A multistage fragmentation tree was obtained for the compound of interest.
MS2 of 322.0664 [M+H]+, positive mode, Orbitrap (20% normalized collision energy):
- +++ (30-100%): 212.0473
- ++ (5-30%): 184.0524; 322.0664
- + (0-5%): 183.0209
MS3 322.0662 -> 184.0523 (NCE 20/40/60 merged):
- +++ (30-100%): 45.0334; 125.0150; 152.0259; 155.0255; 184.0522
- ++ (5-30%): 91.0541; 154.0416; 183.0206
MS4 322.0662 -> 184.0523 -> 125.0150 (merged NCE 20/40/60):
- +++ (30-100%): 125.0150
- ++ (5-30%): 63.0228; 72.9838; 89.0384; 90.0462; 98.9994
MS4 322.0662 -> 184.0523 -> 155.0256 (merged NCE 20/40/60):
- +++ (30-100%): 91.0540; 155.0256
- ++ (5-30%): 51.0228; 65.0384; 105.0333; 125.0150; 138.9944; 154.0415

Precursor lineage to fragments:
C16H17ClNO2S+ -(C7H6OS)-> C9H11ClNO+ -(C2H5NO)-> C7H6Cl+
C16H17ClNO2S+ -(C7H6OS)-> C9H11ClNO+ -(CH3N)-> C8H8ClO+
Formula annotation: C16H16ClNO2S
Report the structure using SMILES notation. COC(=O)C(c1ccccc1Cl)N1CCc2sccc2C1
What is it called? clopidogrel
